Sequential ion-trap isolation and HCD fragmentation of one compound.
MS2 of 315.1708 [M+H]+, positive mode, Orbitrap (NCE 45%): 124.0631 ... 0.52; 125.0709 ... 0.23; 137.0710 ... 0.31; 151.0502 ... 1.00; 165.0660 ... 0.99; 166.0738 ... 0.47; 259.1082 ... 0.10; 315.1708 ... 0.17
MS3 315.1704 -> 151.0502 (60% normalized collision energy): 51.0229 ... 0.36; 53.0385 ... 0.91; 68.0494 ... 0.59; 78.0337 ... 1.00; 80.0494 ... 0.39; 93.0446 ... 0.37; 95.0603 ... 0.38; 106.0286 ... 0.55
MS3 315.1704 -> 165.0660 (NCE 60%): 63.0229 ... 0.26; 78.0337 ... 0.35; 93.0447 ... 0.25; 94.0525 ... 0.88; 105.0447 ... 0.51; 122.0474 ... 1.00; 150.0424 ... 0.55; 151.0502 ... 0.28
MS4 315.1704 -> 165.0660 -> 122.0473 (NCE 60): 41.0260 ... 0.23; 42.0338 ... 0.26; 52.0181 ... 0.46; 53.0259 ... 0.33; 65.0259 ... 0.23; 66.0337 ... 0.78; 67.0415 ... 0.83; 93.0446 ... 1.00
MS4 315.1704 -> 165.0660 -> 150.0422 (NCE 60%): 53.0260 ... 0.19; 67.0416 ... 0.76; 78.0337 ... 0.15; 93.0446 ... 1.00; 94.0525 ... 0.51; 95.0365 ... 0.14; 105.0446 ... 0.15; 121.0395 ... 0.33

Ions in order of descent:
C18H23N2O3+ -(C11H16O)-> C7H7N2O2+
C18H23N2O3+ -(C10H14O)-> C8H9N2O2+ -(C2H3O)-> C6H6N2O+
C18H23N2O3+ -(C10H14O)-> C8H9N2O2+ -(CH3)-> C7H6N2O2+
formula	C18H22N2O3
smiles	COc1ccc(NC(=O)COc2ccc(C(C)(C)C)cc2)cn1
name	2-(4-tert-butylphenoxy)-N-(6-methoxypyridin-3-yl)acetamide
